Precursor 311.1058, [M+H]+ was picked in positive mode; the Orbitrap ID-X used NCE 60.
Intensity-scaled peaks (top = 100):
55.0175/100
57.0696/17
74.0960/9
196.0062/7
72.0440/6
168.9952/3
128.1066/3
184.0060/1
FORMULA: C14H18N2O4S
SMILES: CC(C)CNC(=O)CCN1C(=O)c2ccccc2S1(=O)=O
